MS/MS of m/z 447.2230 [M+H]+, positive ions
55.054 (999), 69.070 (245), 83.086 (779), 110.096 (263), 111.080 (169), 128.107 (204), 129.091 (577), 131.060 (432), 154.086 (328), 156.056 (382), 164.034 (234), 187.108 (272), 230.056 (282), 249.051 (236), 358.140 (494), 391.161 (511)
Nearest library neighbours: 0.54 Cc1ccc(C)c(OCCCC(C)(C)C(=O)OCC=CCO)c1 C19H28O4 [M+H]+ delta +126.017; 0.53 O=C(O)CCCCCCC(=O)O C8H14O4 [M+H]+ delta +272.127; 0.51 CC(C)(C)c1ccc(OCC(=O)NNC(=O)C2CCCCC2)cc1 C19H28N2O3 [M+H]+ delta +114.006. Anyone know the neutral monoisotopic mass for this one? 446.2165. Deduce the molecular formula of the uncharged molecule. C22H30N4O6. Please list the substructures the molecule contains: amide; carbamate; benzene ring. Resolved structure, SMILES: CC(C)(C)OC(=O)Nc1ccc(-c2cc(C(=O)NCCCCCCC(=O)NO)no2)cc1. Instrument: Orbitrap ID-X, MSn scans merged into one pseudo-MS2. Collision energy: NCE 15/20/40/60 merged.
